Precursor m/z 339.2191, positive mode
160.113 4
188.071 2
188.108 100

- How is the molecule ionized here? [M+H]+
- exact_mass_neutral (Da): 338.2107
- Possible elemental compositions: C17H35FOS2 (+1.4 ppm), C10H27FN10S (-2.0 ppm), C20H26N4O (+3.4 ppm), C15H26F4N4 (+7.3 ppm), C17H32F2O2S (+8.0 ppm); 24 CHNOPSFCl formulas within 10 ppm
- Suggest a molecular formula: C20H26N4O
- Parent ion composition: C20H27N4O+
- Hydrogen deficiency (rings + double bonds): 10
- Tentative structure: O=C(c1ccc(N2CCCCC2)cc1)N1CCCC(c2ncc[nH]2)C1
- Which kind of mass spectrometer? Bruker timsTOF Pro 2
- Energy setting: 40 eV
- Collision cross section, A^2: 189.4
